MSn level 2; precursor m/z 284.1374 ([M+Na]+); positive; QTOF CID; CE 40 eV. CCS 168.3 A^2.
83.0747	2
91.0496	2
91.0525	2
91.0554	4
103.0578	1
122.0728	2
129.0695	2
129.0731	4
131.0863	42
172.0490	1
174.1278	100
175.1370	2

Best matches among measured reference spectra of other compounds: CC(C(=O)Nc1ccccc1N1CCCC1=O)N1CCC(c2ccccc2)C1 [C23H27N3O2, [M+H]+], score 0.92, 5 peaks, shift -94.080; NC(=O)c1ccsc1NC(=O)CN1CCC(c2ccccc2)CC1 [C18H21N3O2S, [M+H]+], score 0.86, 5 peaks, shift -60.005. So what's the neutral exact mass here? 261.1477. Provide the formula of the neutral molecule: C14H19N3O2. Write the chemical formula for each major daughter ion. 174.1278 C12H16N+, 131.0863 C10H11+, 91.0554 C7H7+. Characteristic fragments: 91.0554 = benzyl/tropylium. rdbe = 7. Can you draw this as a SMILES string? CC(C(=O)NC(N)=O)N1CCC(c2ccccc2)C1.
